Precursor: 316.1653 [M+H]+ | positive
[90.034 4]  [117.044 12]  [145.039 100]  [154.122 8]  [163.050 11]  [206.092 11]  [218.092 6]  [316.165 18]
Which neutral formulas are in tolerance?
C17H21N3O3 (-0.9 ppm), C9H23ClFN7O2 (-1.8 ppm), C12H22ClN7O (+1.9 ppm), C10H27ClN5O2P (-3.4 ppm); 17 CHNOPSFCl formulas within 5 ppm
Chemical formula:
C17H21N3O3
Main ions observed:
206.092 C10H12N3O2+, 145.039 C8H5N2O+, 117.044 C7H5N2+
Elucidated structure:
O=C(c1ccc2cccnn12)N1CCOC2(CCOCC2)CC1
Instrument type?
Orbitrap ID-X
CE:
stepped or merged NCE 20/30/60
